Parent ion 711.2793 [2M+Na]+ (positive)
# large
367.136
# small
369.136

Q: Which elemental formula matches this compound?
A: C18H18F2N4O
Q: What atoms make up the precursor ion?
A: C36H36F4N8NaO2+
Q: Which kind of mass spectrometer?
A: Bruker timsTOF Pro 2
Q: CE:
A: 40 eV
Q: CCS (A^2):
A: 263.6
